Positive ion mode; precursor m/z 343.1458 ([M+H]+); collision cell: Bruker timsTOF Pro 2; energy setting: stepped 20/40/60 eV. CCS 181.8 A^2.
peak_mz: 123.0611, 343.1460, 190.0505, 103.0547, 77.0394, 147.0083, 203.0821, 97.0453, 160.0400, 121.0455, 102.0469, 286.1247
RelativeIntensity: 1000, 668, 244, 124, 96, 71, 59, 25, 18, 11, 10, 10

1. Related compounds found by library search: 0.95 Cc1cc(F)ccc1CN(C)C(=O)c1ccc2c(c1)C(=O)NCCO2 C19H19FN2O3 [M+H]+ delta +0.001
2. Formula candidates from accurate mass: C19H19FN2O3 (+1.6 ppm), C17H21F3N2S (+2.2 ppm), C7H19F5N8S (+3.4 ppm); 65 CHNOPSFCl formulas within 10 ppm
3. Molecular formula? C19H19FN2O3
4. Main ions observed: 190.0505 C10H8NO3+, 147.0083 C8H3O3+, 123.0611 C8H8F+, 103.0547 C8H7+
5. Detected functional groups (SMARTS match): amide; lactam; benzene ring; aryl fluoride
6. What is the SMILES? c1cc(C(=O)N(C)Cc2cc(C)ccc2F)cc2c1OCCNC2=O
